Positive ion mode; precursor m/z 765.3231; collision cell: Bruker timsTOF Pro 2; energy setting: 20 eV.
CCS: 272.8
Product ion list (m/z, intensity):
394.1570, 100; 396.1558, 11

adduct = [2M+Na]+
neutral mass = 371.1667
formula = C20H25N3O2S
rdbe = 10
